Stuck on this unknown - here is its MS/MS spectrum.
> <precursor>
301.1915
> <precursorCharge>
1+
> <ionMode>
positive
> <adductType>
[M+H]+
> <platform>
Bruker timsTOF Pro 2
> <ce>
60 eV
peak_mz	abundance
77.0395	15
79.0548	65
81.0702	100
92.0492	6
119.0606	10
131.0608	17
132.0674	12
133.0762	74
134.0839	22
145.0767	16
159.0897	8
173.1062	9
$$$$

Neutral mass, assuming [M+H]+: 301.1915 - 1.0073 = 300.1842 Da.
Q: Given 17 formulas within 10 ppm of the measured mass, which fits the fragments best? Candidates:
C11H24N8S -0.8 ppm, 86%
C18H24N2O2 +1.5 ppm, 98%
C11H21FN8O +6.6 ppm, 86%
C16H23F3N2 +9.6 ppm, 86%
Fragment-based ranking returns C18H24N2O2; error = +1.5 ppm, RDBE = 8.
Product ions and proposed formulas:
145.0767 C9H9N2+, loss of C9H16O2
134.0839 C8H10N2+, loss of C10H15O2
133.0762 C8H9N2+, loss of C10H16O2
132.0674 C8H8N2+, loss of C10H17O2
131.0608 C8H7N2+, loss of C10H18O2
119.0606 C7H7N2+, loss of C11H18O2
81.0702 C6H9+, loss of C12H16N2O2
79.0548 C6H7+, loss of C12H18N2O2
77.0395 C6H5+, loss of C12H20N2O2; phenyl
Each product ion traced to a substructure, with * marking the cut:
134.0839 *N1CCN(*)c2ccccc21
133.0762 *N1CCN(*)c2ccccc21
132.0674 *N1CCN(*)c2ccccc21
131.0608 *N1CCN(*)c2ccccc21
Structure: O=C(C1CCC(O)CC1)N1CCN(C2CC2)c2ccccc21 (C18H24N2O2).
